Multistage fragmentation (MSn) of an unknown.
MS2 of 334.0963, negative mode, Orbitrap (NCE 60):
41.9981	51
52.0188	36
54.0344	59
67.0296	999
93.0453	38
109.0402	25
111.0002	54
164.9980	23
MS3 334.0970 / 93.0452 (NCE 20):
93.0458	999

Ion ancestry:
C16H17ClN3O3-, minus C11H12ClNO3 gives C5H5N2-
{"adduct": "[M-H]-", "formula": "C16H18ClN3O3", "smiles": "CCC(NC(=O)C(C)n1cccn1)(C(=O)O)c1ccc(Cl)cc1"}
